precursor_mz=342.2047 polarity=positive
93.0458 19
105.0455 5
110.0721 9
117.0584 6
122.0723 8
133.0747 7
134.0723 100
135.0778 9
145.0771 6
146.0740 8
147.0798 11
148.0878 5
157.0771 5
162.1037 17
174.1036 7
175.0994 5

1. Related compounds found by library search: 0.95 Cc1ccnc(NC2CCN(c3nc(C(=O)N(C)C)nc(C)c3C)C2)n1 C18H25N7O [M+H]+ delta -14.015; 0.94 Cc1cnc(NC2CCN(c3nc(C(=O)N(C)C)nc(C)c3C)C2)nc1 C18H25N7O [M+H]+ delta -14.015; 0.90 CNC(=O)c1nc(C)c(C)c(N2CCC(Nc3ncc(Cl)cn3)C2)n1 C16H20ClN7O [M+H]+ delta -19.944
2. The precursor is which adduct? [M+H]+
3. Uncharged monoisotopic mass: 341.1964
4. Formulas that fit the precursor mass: C17H23N7O (+3.0 ppm), C12H29FN5O3P (-5.2 ppm), C22H25F2N (+5.6 ppm), C16H27N3O5 (+6.9 ppm); 31 CHNOPSFCl formulas within 10 ppm
5. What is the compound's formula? C17H23N7O
6. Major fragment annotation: 162.1037 C9H12N3+, 134.0723 C7H8N3+, 122.0723 C6H8N3+, 110.0721 C5H8N3+, 93.0458 C5H5N2+
7. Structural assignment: CNC(=O)c1nc(C)c(C)c(N2CCC(Nc3ncc(C)cn3)C2)n1
8. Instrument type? Bruker timsTOF Pro 2
9. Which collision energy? 60 eV
10. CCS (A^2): 188.1
